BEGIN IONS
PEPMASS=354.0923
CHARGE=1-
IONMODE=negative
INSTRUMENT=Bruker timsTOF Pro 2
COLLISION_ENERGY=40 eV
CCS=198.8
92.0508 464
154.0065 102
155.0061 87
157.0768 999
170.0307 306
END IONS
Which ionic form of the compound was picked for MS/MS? [M-H]-. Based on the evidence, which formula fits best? C18H17N3O3S. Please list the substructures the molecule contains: amide; benzene ring; pyrazole. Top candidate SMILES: c1c(NC(=O)c2cnn(-c3ccccc3)c2C)cccc1S(C)(=O)=O.
